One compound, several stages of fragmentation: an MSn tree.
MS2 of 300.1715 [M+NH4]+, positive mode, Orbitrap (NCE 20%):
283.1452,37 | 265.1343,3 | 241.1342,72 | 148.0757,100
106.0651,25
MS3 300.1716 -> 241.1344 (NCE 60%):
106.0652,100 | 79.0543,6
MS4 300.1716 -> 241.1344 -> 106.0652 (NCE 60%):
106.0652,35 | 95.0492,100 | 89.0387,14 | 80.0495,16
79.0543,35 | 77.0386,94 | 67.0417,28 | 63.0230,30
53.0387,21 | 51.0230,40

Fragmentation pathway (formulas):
C17H22N3O2+ -(C2H5NO)-> C15H17N2O+ -(C8H9NO)-> C7H8N+
{"formula": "C17H18N2O2", "class": "Benzene and substituted derivatives / Diphenylmethanes", "smiles": "CC(=O)Nc1ccc(Cc2ccc(NC(C)=O)cc2)cc1", "name": "4',4''-Methylenebis(acetanilide)"}
